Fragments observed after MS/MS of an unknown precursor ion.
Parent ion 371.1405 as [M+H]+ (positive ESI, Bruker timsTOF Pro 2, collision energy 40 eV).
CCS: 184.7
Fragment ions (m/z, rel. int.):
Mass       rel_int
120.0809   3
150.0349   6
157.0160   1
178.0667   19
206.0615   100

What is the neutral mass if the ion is [M+H]+? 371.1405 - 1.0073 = 370.1332 Da.
formula_candidates=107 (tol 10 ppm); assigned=C20H19FN2O4; error=+0.9 ppm; rdbe=12
Subformula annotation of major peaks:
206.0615 C11H9FNO2+, loss of C9H11NO2
178.0667 C10H9FNO+, loss of C10H11NO3
150.0349 C8H5FNO+, loss of C12H15NO3
Each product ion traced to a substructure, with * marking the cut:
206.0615 *C(=O)c1cc(N2CCCC2=O)ccc1F
178.0667 *c1cc(N2CCCC2=O)ccc1F
Result: (2S)-2-{[2-fluoro-5-(2-oxopyrrolidin-1-yl)phenyl]formamido}-3-phenylpropanoic acid | C20H19FN2O4 | O=C(NC(Cc1ccccc1)C(=O)O)c1cc(N2CCCC2=O)ccc1F
